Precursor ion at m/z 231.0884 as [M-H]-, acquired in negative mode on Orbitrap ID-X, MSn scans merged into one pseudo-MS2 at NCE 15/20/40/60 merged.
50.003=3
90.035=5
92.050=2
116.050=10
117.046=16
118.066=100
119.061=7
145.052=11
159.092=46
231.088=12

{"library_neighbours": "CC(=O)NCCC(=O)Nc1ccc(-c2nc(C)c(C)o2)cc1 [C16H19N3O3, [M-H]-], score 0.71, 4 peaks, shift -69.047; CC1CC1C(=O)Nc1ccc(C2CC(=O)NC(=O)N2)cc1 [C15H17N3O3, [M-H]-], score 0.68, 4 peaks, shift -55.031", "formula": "C11H12N4O2", "fragments": "145.052 C7H5N4-", "smiles": "CC(C)(C(=O)O)n1cc(-c2ccccn2)nn1"}
